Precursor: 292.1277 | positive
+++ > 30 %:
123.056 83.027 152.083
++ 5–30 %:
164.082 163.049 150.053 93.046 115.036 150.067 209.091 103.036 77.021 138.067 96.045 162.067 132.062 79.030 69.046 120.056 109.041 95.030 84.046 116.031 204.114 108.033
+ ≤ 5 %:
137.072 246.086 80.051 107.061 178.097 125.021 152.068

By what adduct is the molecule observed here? [M+H]+
Identify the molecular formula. C12H16F3N3O2
Major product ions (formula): 150.053 C6H7F3N+, 132.062 C6H8F2N+, 115.036 C3H6F3O+, 103.036 C5H5F2+, 77.021 C3H3F2+
Suggested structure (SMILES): COc1cc(C)nc(N2CCC(O)(C(F)(F)F)CC2)n1
What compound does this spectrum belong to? 1-(4-methoxy-6-methylpyrimidin-2-yl)-4-(trifluoromethyl)piperidin-4-ol
Instrument: Bruker timsTOF Pro 2
Which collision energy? 60 eV
